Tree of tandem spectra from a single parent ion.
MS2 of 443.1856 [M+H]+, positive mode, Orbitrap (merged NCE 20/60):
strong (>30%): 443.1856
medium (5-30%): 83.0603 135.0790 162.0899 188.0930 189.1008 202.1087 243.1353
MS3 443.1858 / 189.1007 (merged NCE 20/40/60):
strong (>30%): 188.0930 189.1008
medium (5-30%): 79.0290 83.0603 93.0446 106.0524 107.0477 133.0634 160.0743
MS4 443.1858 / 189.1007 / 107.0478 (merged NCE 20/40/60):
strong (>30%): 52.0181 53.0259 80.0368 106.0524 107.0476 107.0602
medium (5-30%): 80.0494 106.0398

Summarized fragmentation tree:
C21H27N6O3S+, minus C12H16NO3S gives C9H11N5+, minus C4H6N2 gives C5H5N3+
{"formula": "C21H26N6O3S", "smiles": "n1cnc(N2CCN(S(=O)(=O)c3cc(OC)c(C)cc3C)CC2)cc1-n1ccnc1C"}
